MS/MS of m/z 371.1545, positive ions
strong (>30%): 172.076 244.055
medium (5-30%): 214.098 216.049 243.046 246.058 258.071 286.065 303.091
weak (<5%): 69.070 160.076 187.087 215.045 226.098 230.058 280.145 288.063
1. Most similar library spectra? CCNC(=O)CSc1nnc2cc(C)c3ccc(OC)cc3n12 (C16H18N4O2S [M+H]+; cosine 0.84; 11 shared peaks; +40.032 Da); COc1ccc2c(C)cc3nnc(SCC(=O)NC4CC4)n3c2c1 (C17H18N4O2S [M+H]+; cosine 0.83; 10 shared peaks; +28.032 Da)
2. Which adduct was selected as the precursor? [M+H]+
3. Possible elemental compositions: C19H22N4O2S (+2.4 ppm), C18H24ClFN2O3 (+3.4 ppm), C16H20F2N4O4 (+5.3 ppm), C21H20F2N2O2 (-5.6 ppm), C13H27FN4O3S2 (-9.8 ppm); 90 CHNOPSFCl formulas within 10 ppm
4. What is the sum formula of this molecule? C19H22N4O2S
5. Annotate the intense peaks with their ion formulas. 286.065 C14H12N3O2S+, 258.071 C13H12N3OS+, 244.055 C12H10N3OS+
6. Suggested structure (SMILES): COc1ccc2c(C)cc3nnc(SCC(=O)NC(C)C4CC4)n3c2c1
7. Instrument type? Bruker timsTOF Pro 2
8. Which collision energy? 40 eV
9. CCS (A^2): 187.8
